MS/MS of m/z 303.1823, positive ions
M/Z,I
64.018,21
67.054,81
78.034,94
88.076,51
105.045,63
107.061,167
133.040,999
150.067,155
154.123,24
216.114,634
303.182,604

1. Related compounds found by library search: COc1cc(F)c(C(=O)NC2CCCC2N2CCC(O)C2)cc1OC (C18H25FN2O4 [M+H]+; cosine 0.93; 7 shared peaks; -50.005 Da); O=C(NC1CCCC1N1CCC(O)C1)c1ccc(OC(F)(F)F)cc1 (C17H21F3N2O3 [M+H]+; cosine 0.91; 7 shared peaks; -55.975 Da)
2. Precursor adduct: [M+H]+
3. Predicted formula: C16H22N4O2
4. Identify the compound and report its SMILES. Cn1c(C#N)ccc1C(=O)NC1CCCC1N1CCC(O)C1
5. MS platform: Bruker timsTOF Pro 2
6. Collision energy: stepped 20/40/60 eV
7. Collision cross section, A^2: 177.2
